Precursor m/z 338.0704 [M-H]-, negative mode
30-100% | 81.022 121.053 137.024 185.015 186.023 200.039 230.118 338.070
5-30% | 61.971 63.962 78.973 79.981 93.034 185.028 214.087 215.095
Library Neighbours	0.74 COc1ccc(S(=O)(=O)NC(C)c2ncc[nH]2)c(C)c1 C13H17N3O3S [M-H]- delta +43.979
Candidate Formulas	C15H17NO6S (+0.1 ppm), C10H16Cl2FN7O (-0.2 ppm), C8H20ClF2N5OS2 (+3.2 ppm), C7H20F2N5O2PS2 (+3.7 ppm), C8H15ClFN9OS (-4.7 ppm); 43 CHNOPSFCl formulas within 5 ppm
Formula	C15H17NO6S
Groups	carboxylic acid; methoxy; sulfonamide; benzene ring; furan
Smiles	COc1ccc(S(=O)(=O)NCc2cc(C(=O)O)c(C)o2)cc1C
Instrument	Orbitrap ID-X, MSn scans merged into one pseudo-MS2
Collision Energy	stepped or merged NCE 20/30/40/60
